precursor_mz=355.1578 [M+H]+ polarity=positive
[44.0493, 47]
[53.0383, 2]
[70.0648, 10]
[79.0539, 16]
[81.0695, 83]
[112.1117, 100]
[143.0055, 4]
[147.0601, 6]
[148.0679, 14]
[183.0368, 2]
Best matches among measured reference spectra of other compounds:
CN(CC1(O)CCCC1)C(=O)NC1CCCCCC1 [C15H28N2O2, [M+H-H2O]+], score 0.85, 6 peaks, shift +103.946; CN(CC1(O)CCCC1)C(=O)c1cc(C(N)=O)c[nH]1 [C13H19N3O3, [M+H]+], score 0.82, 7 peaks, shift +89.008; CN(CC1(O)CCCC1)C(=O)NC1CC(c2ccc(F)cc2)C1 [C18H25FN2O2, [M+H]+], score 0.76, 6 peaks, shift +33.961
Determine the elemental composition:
C18H24ClFN2O2
What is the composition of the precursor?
C18H25ClFN2O2+
Key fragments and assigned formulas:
148.0679 C10H9F+, 112.1117 C7H14N+, 81.0695 C6H9+, 79.0539 C6H7+, 44.0493 C2H6N+
Enter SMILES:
C1(NC(=O)N(C)CC2(O)CCCC2)CC(c2ccc(F)c(Cl)c2)C1
What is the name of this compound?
3-[3-(3-chloro-4-fluorophenyl)cyclobutyl]-1-[(1-hydroxycyclopentyl)methyl]-1-methylurea
Instrument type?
Orbitrap ID-X
CE:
NCE 60
